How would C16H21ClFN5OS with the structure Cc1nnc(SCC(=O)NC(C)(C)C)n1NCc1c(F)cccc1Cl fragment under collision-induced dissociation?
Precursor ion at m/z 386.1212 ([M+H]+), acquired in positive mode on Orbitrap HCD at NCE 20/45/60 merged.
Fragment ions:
strong (>30%): 158.017 156.022 128.027 386.121
medium (5-30%): 313.032 139.006 116.027 173.049 146.038 143.006 130.040
weak (<5%): 129.010
